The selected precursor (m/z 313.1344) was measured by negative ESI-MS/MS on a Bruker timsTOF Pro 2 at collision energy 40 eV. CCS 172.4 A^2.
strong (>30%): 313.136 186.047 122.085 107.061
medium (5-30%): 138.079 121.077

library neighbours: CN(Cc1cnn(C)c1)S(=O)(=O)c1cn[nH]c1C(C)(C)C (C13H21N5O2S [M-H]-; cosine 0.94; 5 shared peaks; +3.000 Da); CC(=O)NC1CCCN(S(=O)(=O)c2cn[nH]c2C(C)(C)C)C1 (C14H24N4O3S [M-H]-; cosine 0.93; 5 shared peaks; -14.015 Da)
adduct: [M-H]-
neutral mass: 314.1413
candidate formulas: C13H22N4O3S (+1.3 ppm), C11H24FN2O5P (+3.2 ppm), C10H21ClF2N6O (-5.3 ppm), C13H22F4N2S (-7.3 ppm), C9H18N10OS (+9.9 ppm); 41 CHNOPSFCl formulas within 10 ppm
formula: C13H22N4O3S
groups: amide; sulfonamide; piperazine; pyrazole
smiles: CC(=O)N1CCN(S(=O)(=O)c2cn[nH]c2C(C)(C)C)CC1
name: 1-{4-[(5-tert-butyl-1H-pyrazol-4-yl)sulfonyl]piperazin-1-yl}ethan-1-one
